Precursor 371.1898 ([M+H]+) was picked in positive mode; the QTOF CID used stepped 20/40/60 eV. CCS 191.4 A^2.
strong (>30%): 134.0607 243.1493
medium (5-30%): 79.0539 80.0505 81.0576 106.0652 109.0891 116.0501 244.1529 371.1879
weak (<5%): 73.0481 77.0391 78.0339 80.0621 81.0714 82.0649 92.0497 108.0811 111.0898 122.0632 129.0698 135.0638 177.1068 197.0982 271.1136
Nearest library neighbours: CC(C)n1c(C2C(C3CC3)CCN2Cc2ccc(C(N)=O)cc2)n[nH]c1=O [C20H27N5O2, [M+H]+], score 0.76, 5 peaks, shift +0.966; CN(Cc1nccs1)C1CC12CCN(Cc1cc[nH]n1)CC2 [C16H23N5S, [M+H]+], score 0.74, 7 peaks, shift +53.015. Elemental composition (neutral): C20H26N4OS. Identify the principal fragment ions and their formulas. 243.1493 C15H19N2O+; 134.0607 C8H8NO+; 116.0501 C8H6N+; 109.0891 C7H11N+; 106.0652 C7H8N+; 81.0576 C5H7N+; 80.0505 C5H6N+; 79.0539 C6H7+. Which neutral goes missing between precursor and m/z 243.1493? C5H8N2S. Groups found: amide; tertiary amine; benzene ring; piperidine; thiazole. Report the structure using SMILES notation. C(c1cccc(C(N)=O)c1)N1CCC2(CC1)CC2N(C)Cc1nccs1.
